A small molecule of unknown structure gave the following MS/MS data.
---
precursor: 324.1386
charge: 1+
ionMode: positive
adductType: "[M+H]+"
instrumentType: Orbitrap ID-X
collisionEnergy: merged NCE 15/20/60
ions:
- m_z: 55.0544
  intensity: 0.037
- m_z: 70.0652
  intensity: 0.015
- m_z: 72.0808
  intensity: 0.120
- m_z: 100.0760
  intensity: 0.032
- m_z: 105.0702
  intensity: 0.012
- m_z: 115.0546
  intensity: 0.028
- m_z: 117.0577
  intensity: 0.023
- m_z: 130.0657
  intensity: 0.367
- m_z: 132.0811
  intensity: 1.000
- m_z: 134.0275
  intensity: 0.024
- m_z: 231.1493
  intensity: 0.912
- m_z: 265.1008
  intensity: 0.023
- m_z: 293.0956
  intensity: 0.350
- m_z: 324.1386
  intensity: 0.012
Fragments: 231.1493 C14H19N2O+; 132.0811 C9H10N+; 130.0657 C9H8N+
Formula: C15H21N3O3S
Groups: amide, sulfonamide, benzene ring, pyrrolidine
Smiles: CNS(=O)(=O)N1Cc2ccccc2CC1C(=O)N1CCCC1
